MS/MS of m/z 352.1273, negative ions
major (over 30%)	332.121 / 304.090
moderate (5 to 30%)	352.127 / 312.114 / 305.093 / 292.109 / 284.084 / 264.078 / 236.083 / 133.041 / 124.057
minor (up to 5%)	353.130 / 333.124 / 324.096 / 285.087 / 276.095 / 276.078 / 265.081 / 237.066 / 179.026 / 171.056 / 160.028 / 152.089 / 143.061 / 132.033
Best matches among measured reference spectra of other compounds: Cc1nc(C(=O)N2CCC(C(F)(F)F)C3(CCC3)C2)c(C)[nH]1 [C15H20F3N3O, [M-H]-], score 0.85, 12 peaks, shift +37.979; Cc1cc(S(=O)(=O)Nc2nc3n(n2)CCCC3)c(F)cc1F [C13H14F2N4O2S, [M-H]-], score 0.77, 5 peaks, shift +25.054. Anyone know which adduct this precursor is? [M-H]-. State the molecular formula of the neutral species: C17H18F3N3O2. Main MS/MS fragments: 332.121 C17H16F2N3O2-, 304.090 C15H12F2N3O2-, 284.084 C15H11FN3O2-. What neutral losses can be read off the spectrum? FH (hydrogen fluoride) to 332.121. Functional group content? amide; piperidine; furan; pyrazole; trifluoromethyl. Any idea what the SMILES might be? O=C(c1cc(-c2ccco2)[nH]n1)N1CCC(C(F)(F)F)C2(CCC2)C1. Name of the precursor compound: 6-[5-(furan-2-yl)-1H-pyrazole-3-carbonyl]-9-(trifluoromethyl)-6-azaspiro[3.5]nonane. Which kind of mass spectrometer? Bruker timsTOF Pro 2. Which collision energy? 40 eV. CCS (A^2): 180.5.
